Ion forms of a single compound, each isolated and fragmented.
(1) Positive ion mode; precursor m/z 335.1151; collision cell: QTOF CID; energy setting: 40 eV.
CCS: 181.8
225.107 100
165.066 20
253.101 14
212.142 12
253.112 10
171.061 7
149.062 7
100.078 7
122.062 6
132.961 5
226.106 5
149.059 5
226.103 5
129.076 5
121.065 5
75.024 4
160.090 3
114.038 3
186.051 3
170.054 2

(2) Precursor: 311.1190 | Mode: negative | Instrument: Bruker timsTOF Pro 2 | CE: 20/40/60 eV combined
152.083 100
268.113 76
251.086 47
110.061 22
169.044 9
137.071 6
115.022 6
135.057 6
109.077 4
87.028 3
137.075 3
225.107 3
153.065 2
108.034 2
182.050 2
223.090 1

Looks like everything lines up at 312.1259 from 335.1151 as [M+Na]+; 312.1263 from 311.1190 as [M-H]- neutral.
Deduce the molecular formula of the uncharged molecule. C13H20N4O3S. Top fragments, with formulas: from the [M+Na]+ precursor, 253.112 C11H17N4OS+, 253.101 C12H17N2O2S+, 225.107 C11H17N2OS+, 132.961 C4NNaOS+, 100.078 C5H10NO+. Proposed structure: CCCc1cc(O)nc(SC(C(=O)NC(N)=O)C(C)C)n1.
